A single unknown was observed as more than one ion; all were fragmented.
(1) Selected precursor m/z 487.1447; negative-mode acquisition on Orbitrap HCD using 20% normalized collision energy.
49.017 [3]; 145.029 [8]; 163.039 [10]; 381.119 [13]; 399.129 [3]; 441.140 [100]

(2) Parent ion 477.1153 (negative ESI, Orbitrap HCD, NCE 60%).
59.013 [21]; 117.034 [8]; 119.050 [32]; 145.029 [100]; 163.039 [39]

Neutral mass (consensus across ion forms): 442.1465 from 487.1447 as [M+HCOO]-; 442.1459 from 477.1153 as [M+Cl]-
Formula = C20H26O11
Fragments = from the [M+Cl]- precursor, 163.039 C9H7O3-, 145.029 C9H5O2-, 119.050 C8H7O-, 117.034 C8H5O-, 59.013 C2H3O2-
Class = Lipids and lipid-like molecules > Glycerolipids
Np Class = Shikimates and Phenylpropanoids / Phenylpropanoids (C6-C3)
Smiles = CC(=O)OCC(COC1OC(CO)C(O)C(O)C1O)OC(=O)C=Cc1ccc(O)cc1
Name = Regaloside I
Reported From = Lilium auratum
